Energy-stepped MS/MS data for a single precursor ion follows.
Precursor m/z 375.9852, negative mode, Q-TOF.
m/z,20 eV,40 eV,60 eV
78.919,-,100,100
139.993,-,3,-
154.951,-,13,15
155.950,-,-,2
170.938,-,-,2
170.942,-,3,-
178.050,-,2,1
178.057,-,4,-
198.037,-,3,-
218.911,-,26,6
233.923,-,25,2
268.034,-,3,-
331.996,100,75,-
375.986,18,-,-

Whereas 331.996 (C12H15BrNO3S-) is the most intense fragment under gentle conditions, 78.919 (Br-) prevails under harsh ones.
Adduct: [M-H]-
Fragments: 331.996 C12H15BrNO3S-, 233.923 C6H5BrNO2S-, 218.911 C6H4BrO2S-, 154.951 C6H4Br-, 78.919 Br-
Formula: C13H16BrNO5S
Smiles: O=C(O)c1ccc(S(=O)(=O)NCC2CCCOC2)c(Br)c1
